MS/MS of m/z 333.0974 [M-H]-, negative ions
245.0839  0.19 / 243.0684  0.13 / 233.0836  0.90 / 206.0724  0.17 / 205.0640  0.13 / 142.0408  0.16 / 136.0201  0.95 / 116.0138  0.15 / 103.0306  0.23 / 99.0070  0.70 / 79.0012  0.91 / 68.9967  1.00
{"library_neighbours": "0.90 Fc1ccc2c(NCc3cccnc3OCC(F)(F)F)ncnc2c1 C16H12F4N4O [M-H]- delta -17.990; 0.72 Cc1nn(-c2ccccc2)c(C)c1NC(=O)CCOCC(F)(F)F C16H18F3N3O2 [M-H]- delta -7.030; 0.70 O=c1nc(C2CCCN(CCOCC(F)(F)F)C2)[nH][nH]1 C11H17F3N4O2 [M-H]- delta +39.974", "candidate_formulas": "C16H13F3N4O (+1.6 ppm), C16H21F3S2 (+3.0 ppm), C16H16F2N4S (-5.1 ppm); 82 CHNOPSFCl formulas within 10 ppm", "formula": "C16H13F3N4O", "precursor_ion": "C16H12F3N4O-", "smiles": "FC(F)(F)COc1ncccc1CNc1ncnc2ccccc12", "instrument": "Bruker timsTOF Pro 2", "collision_energy": "40 eV", "ccs": "176.5"}
